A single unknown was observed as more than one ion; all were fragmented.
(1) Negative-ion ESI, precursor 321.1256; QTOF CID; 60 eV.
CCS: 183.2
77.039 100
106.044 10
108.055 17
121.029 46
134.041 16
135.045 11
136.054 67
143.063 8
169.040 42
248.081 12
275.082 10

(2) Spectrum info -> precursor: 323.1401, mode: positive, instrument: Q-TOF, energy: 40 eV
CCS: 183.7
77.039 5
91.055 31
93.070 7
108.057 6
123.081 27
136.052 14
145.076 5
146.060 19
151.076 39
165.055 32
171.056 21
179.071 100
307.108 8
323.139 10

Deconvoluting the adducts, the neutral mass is 322.1329 from 321.1256 as [M-H]-, 322.1328 from 323.1401 as [M+H]+.
FORMULA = C19H18N2O3
FRAGMENTS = from the [M-H]- precursor, 275.082 C17H11N2O2-; 169.040 C10H5N2O-; 136.054 C8H8O2-; 135.045 C8H7O2-; 106.044 C7H6O-
SMILES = COc1cc(C(=O)Nc2cncc3ccccc23)cc(OC)c1C
